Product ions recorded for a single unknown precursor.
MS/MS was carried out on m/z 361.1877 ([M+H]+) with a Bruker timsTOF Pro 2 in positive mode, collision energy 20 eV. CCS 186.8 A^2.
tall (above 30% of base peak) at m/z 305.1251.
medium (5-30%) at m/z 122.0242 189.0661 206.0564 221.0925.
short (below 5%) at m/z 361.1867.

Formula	C18H24N4O4
Smiles	c1c(C(=O)N2CC(OC)CC2c2nnc(C)o2)ccnc1OC(C)CC
